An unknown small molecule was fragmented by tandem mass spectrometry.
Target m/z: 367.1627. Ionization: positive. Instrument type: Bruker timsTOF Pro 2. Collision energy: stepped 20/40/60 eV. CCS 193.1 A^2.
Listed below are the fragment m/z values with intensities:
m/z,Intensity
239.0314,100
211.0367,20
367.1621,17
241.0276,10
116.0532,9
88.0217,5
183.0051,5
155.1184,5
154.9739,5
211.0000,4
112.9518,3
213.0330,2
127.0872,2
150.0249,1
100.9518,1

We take [M+H]+, so the intact neutral weighs 367.1627 - 1.0073 = 366.1554 Da.
At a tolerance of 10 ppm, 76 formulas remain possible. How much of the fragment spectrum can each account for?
C13H23FN4O7 +0.9 ppm, 82%
C11H25F3N4O4S +1.5 ppm, 83%
C17H26N4OS2 +1.7 ppm, 93%
C16H28ClFN2O2S +2.8 ppm, 88%
C15H28FN2O3PS +3.3 ppm, 78%
Since C17H26N4OS2 explains more fragment intensity than any rival, it was chosen (+1.7 ppm, RDBE 7).
Annotated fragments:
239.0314 C10H11N2OS2+, loss of C7H16N2
211.0367 C9H11N2S2+, loss of C8H16N2O
211.0000 C8H7N2OS2+, loss of C9H20N2
183.0051 C7H7N2S2+, loss of C10H20N2O
155.1184 C8H15N2O+, loss of C9H12N2S2
154.9739 C5H3N2S2+, loss of C12H24N2O
Substructures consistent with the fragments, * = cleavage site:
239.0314 *C(=O)c1cc2sc(N(CC)CC)nc2s1
211.0367 *c1cc2sc(N(CC)CC)nc2s1
155.1184 *C(=O)N1CCC(N(C)CC)C1
Verdict: CCN(CC)c1nc2sc(C(=O)N3CCC(N(C)CC)C3)cc2s1 (formula C17H26N4OS2).
